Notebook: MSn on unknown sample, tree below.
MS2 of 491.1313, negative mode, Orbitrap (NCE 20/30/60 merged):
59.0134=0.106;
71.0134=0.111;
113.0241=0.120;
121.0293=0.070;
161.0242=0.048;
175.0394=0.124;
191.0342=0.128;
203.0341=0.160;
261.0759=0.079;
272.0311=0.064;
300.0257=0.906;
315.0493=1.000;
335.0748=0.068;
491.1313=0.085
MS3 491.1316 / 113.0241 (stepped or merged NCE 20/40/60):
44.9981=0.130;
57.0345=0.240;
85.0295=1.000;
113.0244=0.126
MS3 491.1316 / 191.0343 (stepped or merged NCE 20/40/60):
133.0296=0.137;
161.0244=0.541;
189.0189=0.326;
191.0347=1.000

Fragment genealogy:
C21H28ClO11-, minus C16H23ClO8 gives C5H5O3-
- Adduct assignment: [M+Cl]-
- Which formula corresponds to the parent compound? C21H28O11
- Likely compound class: Lipids and lipid-like molecules > Fatty Acyls > Fatty acyl glycosides
- Enter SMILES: COc1cc2oc(=O)ccc2cc1C(OC1OC(CO)C(O)C(O)C1O)C(O)C(C)(C)O
